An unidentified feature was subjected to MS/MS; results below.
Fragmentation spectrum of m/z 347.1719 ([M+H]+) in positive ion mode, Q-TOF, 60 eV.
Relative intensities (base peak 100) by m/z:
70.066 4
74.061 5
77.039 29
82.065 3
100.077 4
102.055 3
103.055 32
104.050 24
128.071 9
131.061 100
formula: C17H22N4O4
smiles: C(=O)(O)CN(C)CC1CN(C(=O)Cn2ncc3ccccc32)CCO1
name: 2-[({4-[2-(1H-indazol-1-yl)acetyl]morpholin-2-yl}methyl)(methyl)amino]acetic acid
